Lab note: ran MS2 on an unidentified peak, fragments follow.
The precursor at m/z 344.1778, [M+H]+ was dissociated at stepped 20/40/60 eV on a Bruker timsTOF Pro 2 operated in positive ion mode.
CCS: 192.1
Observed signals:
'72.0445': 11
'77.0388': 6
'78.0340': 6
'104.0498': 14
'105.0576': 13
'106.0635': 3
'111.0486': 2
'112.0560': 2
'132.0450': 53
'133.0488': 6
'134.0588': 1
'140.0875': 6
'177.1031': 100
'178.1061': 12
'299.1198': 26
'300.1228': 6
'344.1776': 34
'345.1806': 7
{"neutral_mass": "343.1696", "precursor_ion": "C19H23FN3O2+", "fragments": "299.1198 C17H16FN2O2+, 140.0875 C8H11FN+, 105.0576 C7H7N+, 104.0498 C7H6N+, 72.0445 C3H6NO+", "neutral_losses": "C2H7N (dimethylamine or ethylamine) to 299.1198", "diagnostic_ions": "77.0388 = phenyl", "formula": "C19H22FN3O2", "rdbe": "10", "groups": "amide; aniline nitrogen; benzene ring; aryl fluoride", "smiles": "CCN(C(=O)CNc1ccc(C(=O)N(C)C)cc1)c1ccc(F)cc1", "name": "4-({[ethyl(4-fluorophenyl)carbamoyl]methyl}amino)-N,N-dimethylbenzamide"}
